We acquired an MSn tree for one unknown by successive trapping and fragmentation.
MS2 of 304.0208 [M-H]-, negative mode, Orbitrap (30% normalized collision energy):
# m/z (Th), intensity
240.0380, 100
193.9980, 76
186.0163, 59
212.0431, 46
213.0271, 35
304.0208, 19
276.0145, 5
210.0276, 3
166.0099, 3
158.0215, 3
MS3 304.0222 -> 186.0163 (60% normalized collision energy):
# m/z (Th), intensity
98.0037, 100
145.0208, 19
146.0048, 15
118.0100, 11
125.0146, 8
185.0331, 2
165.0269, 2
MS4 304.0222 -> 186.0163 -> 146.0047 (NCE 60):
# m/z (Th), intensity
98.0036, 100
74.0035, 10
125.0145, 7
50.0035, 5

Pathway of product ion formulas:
C10H6ClF3N5O- -(C2H3ClN4)-> C8H3F3NO- -(F2H2)-> C8HFNO-
Formula	C10H7ClF3N5O
Smiles	O=C(Cn1cnnn1)Nc1cc(C(F)(F)F)ccc1Cl
